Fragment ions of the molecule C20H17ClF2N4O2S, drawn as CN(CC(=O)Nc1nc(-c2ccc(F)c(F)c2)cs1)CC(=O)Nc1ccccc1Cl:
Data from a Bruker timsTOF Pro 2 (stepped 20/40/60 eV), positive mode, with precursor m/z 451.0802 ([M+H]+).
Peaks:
# large [30-100%]
140.026, 211.064 [C10H12ClN2O+], 225.030 [C10H7F2N2S+], 296.067 [C13H12F2N3OS+], 451.081 [C20H18ClF2N4O2S+]
# medium [5-30%]
213.030 [C9H7F2N2S+]
